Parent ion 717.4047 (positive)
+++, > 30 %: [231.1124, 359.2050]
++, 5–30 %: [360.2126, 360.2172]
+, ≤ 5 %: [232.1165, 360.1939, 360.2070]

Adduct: [2M+H]+
Formula: C19H26N4O3
Precursor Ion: C38H53N8O6+
Fragments: 231.1124 C13H15N2O2+
Smiles: NC(=O)C1CCCN(c2ccc(C(=O)NC3CCCCNC3=O)cc2)C1
Instrument: Bruker timsTOF Pro 2
Collision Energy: 40 eV
